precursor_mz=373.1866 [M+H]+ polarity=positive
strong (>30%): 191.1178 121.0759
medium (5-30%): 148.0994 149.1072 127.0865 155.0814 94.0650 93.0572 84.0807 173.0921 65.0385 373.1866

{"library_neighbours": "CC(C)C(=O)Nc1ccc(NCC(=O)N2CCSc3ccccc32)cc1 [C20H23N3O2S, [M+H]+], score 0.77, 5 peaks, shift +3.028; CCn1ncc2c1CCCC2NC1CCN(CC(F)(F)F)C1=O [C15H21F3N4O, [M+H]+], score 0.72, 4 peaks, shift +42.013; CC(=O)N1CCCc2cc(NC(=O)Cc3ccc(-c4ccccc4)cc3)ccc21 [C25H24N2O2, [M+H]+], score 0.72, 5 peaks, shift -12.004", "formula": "C19H24N4O4", "precursor_ion": "C19H25N4O4+", "groups": "amide, imide, urea, benzene ring", "smiles": "CCC1(C)NC(=O)N(CC(=O)Nc2ccc3c(c2)CCCN3C(C)=O)C1=O", "instrument": "Orbitrap ID-X, MSn scans merged into one pseudo-MS2", "collision_energy": "stepped or merged NCE 20/30/40/60"}
